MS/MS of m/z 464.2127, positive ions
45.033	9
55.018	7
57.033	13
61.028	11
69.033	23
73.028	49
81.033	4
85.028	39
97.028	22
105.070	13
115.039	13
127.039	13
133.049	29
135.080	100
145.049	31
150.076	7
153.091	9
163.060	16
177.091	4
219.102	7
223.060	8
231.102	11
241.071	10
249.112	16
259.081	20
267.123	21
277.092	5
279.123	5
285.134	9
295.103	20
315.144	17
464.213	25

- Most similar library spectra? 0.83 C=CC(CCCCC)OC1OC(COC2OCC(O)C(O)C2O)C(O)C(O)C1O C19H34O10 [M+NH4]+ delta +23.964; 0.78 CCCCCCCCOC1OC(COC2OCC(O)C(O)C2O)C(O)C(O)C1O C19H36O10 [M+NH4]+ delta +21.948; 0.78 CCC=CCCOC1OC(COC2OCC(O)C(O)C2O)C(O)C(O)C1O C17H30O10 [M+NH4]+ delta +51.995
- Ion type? [M+NH4]+
- Formulas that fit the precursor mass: C20H30O11 (+0.1 ppm), C32H27Cl (-2.8 ppm), C17H22N10O5 (+3.2 ppm), C17H30N6O4S2 (+4.2 ppm); 98 CHNOPSFCl formulas within 5 ppm
- Provide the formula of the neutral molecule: C20H30O11
- Assigned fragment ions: 145.049 C6H9O4+; 135.080 C9H11O+; 133.049 C5H9O4+; 85.028 C4H5O2+; 73.028 C3H5O2+
- Neutral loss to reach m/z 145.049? C14H25NO7
- What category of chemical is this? Organooxygen compounds / Carbohydrates and carbohydrate conjugates
- NP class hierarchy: Shikimates and Phenylpropanoids; Phenylethanoids (C6-C2)
- What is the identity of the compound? 2-(4-methoxyphenyl)ethyl 6-O-a-L-arabinopyranosyl-b-D-glucopyranoside
- Proposed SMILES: COc1ccc(CCOC2OC(COC3OCC(O)C(O)C3O)C(O)C(O)C2O)cc1
- Reported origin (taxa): Rhodiola rosea, Rhodiola heterodonta
- Instrument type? Orbitrap ID-X
- Which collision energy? stepped or merged NCE 15/20/60
